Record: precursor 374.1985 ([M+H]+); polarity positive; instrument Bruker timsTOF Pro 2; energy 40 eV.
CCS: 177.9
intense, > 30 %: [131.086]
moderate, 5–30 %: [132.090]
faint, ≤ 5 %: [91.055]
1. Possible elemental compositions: C22H23N5O (+2.6 ppm), C14H27F4N5S (-3.0 ppm), C15H33Cl2N3O3 (+3.6 ppm), C15H32FNO6S (-5.9 ppm), C16H28ClN5O3 (+8.5 ppm); 52 CHNOPSFCl formulas within 10 ppm
2. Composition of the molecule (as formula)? C22H23N5O
3. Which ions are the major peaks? 131.086 C10H11+; 91.055 C7H7+
4. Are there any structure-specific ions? 91.055 = benzyl/tropylium
5. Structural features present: tertiary amine, benzene ring, pyrimidine
6. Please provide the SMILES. CN(Cc1nnc2n(C)c(=O)c3ccccc3n12)C1CCCc2ccccc21
